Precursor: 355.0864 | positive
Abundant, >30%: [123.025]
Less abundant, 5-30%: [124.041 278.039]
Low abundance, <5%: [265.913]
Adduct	[M+NH4]+
Neutral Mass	337.0517
Formula	C16H13ClFNO4
Fragments	278.039 C14H10ClFNO2+, 123.025 C7H4FO+
Smiles	COC(=O)COc1ccc(NC(=O)c2ccccc2F)cc1Cl
Name	methyl 2-[2-chloro-4-(2-fluorobenzamido)phenoxy]acetate
Instrument	Bruker timsTOF Pro 2
Collision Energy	20/40 eV combined
Ccs	249.7
